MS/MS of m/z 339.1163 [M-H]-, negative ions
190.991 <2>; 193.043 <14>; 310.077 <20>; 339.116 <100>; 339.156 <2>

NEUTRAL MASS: 340.1245
CANDIDATE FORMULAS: C17H22FO4P (-1.2 ppm), C19H20N2O2S (-2.9 ppm), C9H15F3N8O3 (+4.9 ppm), C12H20N8S2 (-4.9 ppm); 37 CHNOPSFCl formulas within 5 ppm
FORMULA: C19H20N2O2S
FRAGMENTS: 310.077 C17H14N2O2S-, 193.043 C9H9N2OS-
SMILES: CCOc1ccc2nc(NC(=O)C(CC)c3ccccc3)sc2c1
INSTRUMENT: Orbitrap ID-X
COLLISION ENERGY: NCE 20
